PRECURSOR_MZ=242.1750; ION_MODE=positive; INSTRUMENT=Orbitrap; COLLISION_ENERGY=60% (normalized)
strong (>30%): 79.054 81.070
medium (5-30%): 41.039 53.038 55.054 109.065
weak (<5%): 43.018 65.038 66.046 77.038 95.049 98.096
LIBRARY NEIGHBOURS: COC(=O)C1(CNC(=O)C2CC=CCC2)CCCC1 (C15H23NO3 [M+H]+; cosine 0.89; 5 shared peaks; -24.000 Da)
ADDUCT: [M+H]+
NEUTRAL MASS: 241.1678
FORMULA: C13H23NO3
SMILES: OC(C)(CC)C(CO)NC(=O)C(C)=CC=CC
